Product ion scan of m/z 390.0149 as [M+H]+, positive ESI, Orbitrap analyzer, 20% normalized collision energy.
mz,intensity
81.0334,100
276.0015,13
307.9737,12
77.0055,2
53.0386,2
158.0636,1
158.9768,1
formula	C16H17Cl2NO2S2
name	2-[(2,6-dichlorobenzyl)sulfanyl]-N-{2-[(2-furylmethyl)sulfanyl]ethyl}acetamide
smiles	O=C(CSCc1c(Cl)cccc1Cl)NCCSCc1ccco1
